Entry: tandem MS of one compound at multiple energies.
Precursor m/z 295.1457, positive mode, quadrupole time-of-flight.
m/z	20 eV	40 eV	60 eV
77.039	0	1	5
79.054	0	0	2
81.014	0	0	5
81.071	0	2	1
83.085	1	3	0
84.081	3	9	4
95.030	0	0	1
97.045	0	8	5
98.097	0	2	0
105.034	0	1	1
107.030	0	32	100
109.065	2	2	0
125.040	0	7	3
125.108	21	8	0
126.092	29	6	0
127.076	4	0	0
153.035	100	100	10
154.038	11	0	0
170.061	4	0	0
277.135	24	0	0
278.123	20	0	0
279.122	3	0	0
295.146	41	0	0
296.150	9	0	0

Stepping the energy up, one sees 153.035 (C8H6FO2+) lose its lead to 107.030 (C7H4F+).
Question: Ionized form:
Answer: [M+H]+
Question: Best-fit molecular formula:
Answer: C15H19FN2O3
Question: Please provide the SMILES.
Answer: CC1(C)NC(=O)CCC1NC(=O)c1ccc(CO)c(F)c1
